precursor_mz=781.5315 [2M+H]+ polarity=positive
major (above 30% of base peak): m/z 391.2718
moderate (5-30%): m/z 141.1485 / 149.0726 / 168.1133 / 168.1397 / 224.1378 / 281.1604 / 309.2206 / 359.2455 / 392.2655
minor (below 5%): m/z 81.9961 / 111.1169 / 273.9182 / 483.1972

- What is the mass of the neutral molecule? 390.2631
- Based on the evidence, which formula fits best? C21H34N4O3
- Any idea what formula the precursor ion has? C42H69N8O6+
- Elucidated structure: N1(CCOC)C(=O)CC(C(=O)N(C)C2CCC(C)(C)CC2)C1c1nccn1C
- Instrument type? Bruker timsTOF Pro 2
- CE: 60 eV
- Collision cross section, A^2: 289.6
